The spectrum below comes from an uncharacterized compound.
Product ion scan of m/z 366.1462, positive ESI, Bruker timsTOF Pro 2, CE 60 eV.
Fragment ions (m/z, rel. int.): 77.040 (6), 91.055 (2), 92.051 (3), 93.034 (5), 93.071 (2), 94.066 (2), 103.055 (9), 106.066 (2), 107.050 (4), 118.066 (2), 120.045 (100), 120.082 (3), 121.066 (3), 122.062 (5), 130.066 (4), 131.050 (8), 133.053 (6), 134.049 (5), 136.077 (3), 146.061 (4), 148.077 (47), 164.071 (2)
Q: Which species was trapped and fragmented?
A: [M+H]+
Q: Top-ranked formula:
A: C20H19N3O4
Q: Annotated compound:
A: 4-{2-[3-(2-methoxyphenyl)-1,2,4-oxadiazol-5-yl]ethyl}-2-methyl-3,4-dihydro-2H-1,4-benzoxazin-3-one
Q: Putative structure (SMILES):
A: c1cccc2c1OC(C)C(=O)N2CCc1nc(-c2ccccc2OC)no1
